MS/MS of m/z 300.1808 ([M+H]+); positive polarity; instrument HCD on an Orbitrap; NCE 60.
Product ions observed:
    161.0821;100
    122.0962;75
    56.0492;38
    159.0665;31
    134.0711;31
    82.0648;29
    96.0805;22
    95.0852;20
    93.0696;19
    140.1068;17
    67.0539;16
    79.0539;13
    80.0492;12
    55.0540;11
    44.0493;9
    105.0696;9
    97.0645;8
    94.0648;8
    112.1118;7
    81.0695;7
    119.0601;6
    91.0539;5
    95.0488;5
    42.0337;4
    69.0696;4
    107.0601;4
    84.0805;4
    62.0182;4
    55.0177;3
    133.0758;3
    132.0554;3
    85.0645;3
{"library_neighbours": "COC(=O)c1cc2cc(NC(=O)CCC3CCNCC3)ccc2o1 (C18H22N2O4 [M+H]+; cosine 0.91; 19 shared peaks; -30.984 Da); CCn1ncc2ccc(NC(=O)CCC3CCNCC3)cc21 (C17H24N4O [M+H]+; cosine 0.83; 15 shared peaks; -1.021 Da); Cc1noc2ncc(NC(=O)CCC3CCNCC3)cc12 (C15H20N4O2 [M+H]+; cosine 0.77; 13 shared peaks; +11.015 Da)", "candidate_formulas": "C13H27F2NO2S (+1.6 ppm), C16H29NS2 (-2.1 ppm), C12H26FNO6 (-3.0 ppm), C16H21N5O (-3.6 ppm), C10H26ClN5O3 (+3.7 ppm); 10 CHNOPSFCl formulas within 5 ppm", "formula": "C16H21N5O", "smiles": "c1cc(NC(=O)CCC2CCNCC2)ccc1-c1ncn[nH]1", "name": "3-(piperidin-4-yl)-N-[4-(4H-1,2,4-triazol-3-yl)phenyl]propanamide"}
